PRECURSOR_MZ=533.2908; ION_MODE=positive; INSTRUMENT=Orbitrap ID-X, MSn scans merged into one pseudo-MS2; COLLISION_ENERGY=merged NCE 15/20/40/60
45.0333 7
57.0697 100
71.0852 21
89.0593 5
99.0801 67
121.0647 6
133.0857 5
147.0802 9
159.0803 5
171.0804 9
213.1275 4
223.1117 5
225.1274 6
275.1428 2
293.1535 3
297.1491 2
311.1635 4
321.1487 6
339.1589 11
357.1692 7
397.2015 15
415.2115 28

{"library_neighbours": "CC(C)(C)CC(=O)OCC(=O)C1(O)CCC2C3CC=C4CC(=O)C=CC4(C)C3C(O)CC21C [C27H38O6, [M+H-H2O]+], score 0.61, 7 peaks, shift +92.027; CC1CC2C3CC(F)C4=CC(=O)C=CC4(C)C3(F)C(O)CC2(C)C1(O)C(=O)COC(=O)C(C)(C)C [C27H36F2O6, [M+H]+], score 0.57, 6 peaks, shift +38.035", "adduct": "[M+H]+", "candidate_formulas": "C30H41FO7 (-0.2 ppm), C29H36F4N4O (+1.9 ppm), C25H43F2N4O2PS (+4.3 ppm), C25H43Cl2FN6O (-4.5 ppm), C17H39F2N10O5P (+4.6 ppm); 128 CHNOPSFCl formulas within 5 ppm", "formula": "C30H41FO7", "name": "Triamcinolone hexacetonide", "smiles": "CC(C)(C)CC(=O)OCC(=O)C12OC(C)(C)OC1CC1C3CCC4=CC(=O)C=CC4(C)C3(F)C(O)CC12C"}
